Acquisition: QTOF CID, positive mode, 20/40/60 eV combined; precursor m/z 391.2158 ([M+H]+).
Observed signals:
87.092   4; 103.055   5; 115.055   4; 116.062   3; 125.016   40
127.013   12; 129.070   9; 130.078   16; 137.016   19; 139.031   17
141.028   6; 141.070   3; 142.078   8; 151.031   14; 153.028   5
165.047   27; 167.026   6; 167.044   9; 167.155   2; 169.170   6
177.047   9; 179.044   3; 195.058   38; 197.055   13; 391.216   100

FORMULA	C22H31ClN2O2
SMILES	O=C(N1CCN(C2CCCCC2)CC1)C1(c2ccc(Cl)cc2)CCOCC1
